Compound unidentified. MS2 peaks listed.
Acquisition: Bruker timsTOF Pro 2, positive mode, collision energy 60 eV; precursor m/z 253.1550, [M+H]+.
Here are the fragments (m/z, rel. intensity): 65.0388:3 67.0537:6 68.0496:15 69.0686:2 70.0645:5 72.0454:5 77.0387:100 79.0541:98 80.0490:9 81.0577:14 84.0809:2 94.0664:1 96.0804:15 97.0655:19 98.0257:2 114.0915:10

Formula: C13H20N2O3
Smiles: O=C(NC1CC2CCC1O2)NC1CC2CCC1O2
